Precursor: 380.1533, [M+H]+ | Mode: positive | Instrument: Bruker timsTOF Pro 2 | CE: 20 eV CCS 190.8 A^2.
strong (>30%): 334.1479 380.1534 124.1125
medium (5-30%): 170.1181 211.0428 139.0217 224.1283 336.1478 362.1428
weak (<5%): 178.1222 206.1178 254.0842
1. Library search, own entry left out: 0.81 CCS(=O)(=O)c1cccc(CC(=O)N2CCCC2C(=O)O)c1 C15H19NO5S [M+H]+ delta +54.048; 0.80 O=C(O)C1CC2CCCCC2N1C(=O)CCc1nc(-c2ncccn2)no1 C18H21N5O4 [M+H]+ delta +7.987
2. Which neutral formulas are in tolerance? C19H25NO5S (+1.8 ppm), C17H27F2NO2S2 (+2.4 ppm), C14H23ClF5N3O (+2.7 ppm), C18H26N3O2PS (-6.1 ppm), C19H22FNO6 (+7.7 ppm); 91 CHNOPSFCl formulas within 10 ppm
3. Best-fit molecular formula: C19H25NO5S
4. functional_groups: carboxylic acid, amide, sulfone, benzene ring, pyrrolidine
5. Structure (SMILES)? Cc1ccc(S(=O)(=O)CCC(=O)N2C(C(=O)O)CC3CCCCC32)cc1
